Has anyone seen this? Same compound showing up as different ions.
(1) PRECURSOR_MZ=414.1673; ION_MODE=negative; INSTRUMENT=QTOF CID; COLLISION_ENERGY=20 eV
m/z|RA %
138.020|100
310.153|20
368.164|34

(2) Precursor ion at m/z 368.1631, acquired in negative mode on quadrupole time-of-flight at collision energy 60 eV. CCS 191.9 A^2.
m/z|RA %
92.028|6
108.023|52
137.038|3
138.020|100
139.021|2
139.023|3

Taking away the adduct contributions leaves 369.1691 from 414.1673 as [M+HCOO]-, 369.1704 from 368.1631 as [M-H]-.
1. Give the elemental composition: C20H23N3O4
2. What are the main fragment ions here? from the [M-H]- precursor, 138.020 C6H4NO3-
3. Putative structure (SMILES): O=C(COc1ccc([N+](=O)[O-])cc1)NC1CCCN(Cc2ccccc2)C1
